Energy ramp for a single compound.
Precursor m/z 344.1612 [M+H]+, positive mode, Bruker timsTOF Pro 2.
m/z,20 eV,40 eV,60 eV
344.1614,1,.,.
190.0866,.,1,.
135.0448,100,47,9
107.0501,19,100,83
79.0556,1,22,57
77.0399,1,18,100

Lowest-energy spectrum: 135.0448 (C8H7O2+) on top. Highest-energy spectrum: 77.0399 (C6H5+) on top.
FORMULA	C18H21N3O4
SMILES	CC1OCCN(C(=O)c2ccoc2C2CC2)C1c1nc(C2CC2)no1
NAME	(2R,3S)-3-(3-cyclopropyl-1,2,4-oxadiazol-5-yl)-4-(2-cyclopropylfuran-3-carbonyl)-2-methylmorpholine
